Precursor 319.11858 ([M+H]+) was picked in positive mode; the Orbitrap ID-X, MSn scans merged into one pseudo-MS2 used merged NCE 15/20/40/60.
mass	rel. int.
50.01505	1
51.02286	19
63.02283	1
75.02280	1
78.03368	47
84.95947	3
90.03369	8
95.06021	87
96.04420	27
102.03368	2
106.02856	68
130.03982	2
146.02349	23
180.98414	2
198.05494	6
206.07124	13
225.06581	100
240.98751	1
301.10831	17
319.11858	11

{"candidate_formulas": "C10H24ClFN4S2 (-0.6 ppm), C18H14N4O2 (-1.2 ppm), C9H16FN8O2P (-1.5 ppm), C10H16ClFN8O (-2.1 ppm); 33 CHNOPSFCl formulas within 5 ppm", "formula": "C18H14N4O2", "smiles": "O=C(Nc1ccccc1C(=O)Nc1ccccn1)c1cccnc1", "name": "N-{2-[(2-pyridinylamino)carbonyl]phenyl}nicotinamide"}
